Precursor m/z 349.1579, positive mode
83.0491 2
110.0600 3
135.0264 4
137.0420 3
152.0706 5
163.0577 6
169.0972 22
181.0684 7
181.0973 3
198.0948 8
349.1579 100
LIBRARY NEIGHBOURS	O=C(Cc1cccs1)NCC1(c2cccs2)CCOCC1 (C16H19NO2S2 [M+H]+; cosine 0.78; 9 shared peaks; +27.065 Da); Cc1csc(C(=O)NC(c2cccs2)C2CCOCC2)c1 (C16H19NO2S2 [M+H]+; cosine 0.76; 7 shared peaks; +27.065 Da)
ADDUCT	[M+H]+
FORMULA	C18H24N2O3S
SMILES	Cc1noc(C)c1CCC(=O)NCC1(c2ccsc2)CCOCC1
INSTRUMENT	Orbitrap ID-X
COLLISION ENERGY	NCE 20
